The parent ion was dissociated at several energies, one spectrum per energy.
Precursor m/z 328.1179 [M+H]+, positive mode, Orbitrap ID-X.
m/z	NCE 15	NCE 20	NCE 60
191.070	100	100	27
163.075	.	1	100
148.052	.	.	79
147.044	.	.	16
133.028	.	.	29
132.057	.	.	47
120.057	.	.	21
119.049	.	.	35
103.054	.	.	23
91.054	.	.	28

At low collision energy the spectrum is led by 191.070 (C11H11O3+); at high energy, 163.075 (C10H11O2+) takes over.
FORMULA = C18H17NO5
SMILES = COc1ccc(C=CC(=O)Nc2ccccc2C(=O)O)cc1OC
NAME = tranilast
